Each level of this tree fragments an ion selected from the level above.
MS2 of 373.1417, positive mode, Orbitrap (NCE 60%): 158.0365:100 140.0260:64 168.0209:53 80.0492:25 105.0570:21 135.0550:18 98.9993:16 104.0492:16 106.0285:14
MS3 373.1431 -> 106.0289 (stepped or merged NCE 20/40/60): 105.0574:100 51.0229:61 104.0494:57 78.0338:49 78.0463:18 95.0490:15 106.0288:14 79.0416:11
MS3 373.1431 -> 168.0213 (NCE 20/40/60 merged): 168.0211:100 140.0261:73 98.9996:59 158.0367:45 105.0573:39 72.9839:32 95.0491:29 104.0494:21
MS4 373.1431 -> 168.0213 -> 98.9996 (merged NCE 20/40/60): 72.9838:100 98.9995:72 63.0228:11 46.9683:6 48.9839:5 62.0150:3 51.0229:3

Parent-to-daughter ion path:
C19H22ClN4O2+ -(C13H18ClN3O)-> C6H4NO+
C19H22ClN4O2+ -(C11H15N3O)-> C8H7ClNO+
{"adduct": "[M+H]+", "formula": "C19H21ClN4O2", "smiles": "CNc1ccc(Cl)c(C(=O)NC2CCN(C(=O)c3ccncc3)CC2)c1"}
